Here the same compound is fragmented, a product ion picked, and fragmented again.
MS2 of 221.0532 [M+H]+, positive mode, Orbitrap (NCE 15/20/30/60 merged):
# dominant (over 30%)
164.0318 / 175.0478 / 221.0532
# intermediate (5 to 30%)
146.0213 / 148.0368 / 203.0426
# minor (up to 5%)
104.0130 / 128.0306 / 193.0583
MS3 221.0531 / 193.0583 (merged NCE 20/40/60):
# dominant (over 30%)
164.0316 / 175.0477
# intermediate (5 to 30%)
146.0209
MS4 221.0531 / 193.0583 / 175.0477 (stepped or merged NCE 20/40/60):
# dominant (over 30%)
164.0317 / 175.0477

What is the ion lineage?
C8H8F3N2O2+, minus CO gives C7H8F3N2O+, minus H2O gives C7H6F3N2+
Q: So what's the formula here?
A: C8H7F3N2O2
Q: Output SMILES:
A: O=C(O)CNc1ccc(C(F)(F)F)cn1
